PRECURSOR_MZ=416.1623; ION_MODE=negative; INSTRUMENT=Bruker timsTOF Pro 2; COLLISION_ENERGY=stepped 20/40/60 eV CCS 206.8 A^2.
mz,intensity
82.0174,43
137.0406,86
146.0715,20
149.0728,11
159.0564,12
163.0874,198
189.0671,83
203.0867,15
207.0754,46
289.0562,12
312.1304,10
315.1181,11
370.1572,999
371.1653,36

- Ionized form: [M+HCOO]-
- Best-fit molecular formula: C20H22FN3O3
- Peak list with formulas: 370.1572 C20H21FN3O3-; 163.0874 C9H11N2O-; 137.0406 C8H6FO-
- Annotated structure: O=C(Cn1cnc(C2CCC2)cc1=O)N1CCOC(c2ccc(F)cc2)C1
